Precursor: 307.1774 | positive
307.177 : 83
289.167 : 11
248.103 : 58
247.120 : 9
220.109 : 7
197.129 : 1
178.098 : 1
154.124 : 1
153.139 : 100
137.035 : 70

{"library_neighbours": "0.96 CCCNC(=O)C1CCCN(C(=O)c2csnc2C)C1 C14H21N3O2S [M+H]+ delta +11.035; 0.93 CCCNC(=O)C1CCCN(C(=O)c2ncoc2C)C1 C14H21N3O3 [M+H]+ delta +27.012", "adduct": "[M+H]+", "candidate_formulas": "C15H22N4O3 (+3.0 ppm), C13H19FN8 (-5.1 ppm), C10H22F4N4O2 (+7.3 ppm), C14H26O7 (+7.4 ppm), C10H20F2N8O (-8.8 ppm); 16 CHNOPSFCl formulas within 10 ppm", "formula": "C15H22N4O3", "fragments": "248.103 C12H14N3O3+; 153.139 C9H17N2+; 137.035 C6H5N2O2+", "smiles": "CCCNC(=O)C1CCCN(C(=O)c2ccc(=O)n(C)n2)C1", "name": "1-(1-methyl-6-oxo-1,6-dihydropyridazine-3-carbonyl)-N-propylpiperidine-3-carboxamide", "instrument": "Bruker timsTOF Pro 2", "collision_energy": "20 eV", "ccs": "175.8"}
